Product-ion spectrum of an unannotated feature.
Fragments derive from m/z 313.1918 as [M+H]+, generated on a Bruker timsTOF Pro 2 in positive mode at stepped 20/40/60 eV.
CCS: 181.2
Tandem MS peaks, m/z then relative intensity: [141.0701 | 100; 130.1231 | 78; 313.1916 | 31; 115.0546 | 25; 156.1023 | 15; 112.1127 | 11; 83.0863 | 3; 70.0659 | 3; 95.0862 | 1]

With [M+H]+ as the ion type, we get M = 313.1918 - 1.0073 = 312.1845.
10 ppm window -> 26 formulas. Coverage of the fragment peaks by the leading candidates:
C10H26FN6O2P +2.0 ppm, 90%
C19H24N2O2 +2.4 ppm, 100%
C9H22F2N8O2 +3.7 ppm, 90%
C14H22F2N6 -9.2 ppm, 60%
Taking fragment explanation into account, C19H24N2O2 ranks highest (+2.4 ppm; RDBE 9).
Breaking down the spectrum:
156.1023 C8H14NO2+, loss of C11H11N
141.0701 C11H9+, loss of C8H16N2O2
130.1231 C7H16NO+, loss of C12H9NO
112.1127 C7H14N+, loss of C12H11NO2
Matched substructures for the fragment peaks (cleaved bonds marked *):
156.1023 *C(=O)N1CCC(C)(CO)CC1
141.0701 *Cc1ccc2ccccc2c1
130.1231 *N1CCC(C)(CO)CC1
112.1127 *CC1(C)CCN(*)CC1
Everything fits CC1(CO)CCN(C(=O)NCc2ccc3ccccc3c2)CC1, a C19H24N2O2 molecule.
